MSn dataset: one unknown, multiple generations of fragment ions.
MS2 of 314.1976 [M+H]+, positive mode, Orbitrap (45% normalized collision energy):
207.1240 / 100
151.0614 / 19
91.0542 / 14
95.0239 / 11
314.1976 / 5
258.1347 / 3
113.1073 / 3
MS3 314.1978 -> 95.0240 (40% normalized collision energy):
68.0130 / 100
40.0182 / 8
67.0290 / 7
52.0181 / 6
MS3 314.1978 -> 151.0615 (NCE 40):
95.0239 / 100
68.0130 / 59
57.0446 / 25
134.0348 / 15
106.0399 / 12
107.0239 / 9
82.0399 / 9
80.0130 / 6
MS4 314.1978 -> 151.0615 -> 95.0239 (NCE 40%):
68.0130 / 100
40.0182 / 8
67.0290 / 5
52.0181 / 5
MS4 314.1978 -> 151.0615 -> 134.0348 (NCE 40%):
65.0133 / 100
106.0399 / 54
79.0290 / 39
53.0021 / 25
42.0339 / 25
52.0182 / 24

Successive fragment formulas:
C17H24N5O+ -(C11H17N)-> C6H7N4O+ -(C2H4N2)-> C4H3N2O+
C17H24N5O+ -(C11H17N)-> C6H7N4O+ -(H3N)-> C6H4N3O+
Formula	C17H23N5O
Smiles	CCCCN(C)c1ncc(C(=O)NCc2ccccc2)c(N)n1
Name	4-AMINO-N-BENZYL-2-[BUTYL(METHYL)AMINO]PYRIMIDINE-5-CARBOXAMIDE
